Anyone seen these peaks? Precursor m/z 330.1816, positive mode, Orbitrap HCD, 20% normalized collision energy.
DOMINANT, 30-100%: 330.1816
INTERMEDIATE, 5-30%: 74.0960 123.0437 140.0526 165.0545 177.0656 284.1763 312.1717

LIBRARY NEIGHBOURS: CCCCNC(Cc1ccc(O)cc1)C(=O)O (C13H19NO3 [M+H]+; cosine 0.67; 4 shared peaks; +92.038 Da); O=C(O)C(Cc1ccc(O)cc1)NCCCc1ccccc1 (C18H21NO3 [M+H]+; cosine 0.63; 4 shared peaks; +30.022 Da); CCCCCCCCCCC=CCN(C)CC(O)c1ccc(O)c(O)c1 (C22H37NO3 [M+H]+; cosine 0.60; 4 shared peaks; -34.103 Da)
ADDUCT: [M+H]+
FORMULA: C18H23N3O3
FRAGMENTS: 312.1717 C18H22N3O2+, 284.1763 C17H22N3O+, 165.0545 C9H9O3+
SMILES: Cc1cccc2nc(C(=O)N3CCCC(C(C)(C)C(=O)O)C3)cn12
NAME: 2-methyl-2-(1-{5-methylimidazo[1,2-a]pyridine-2-carbonyl}piperidin-3-yl)propanoic acid
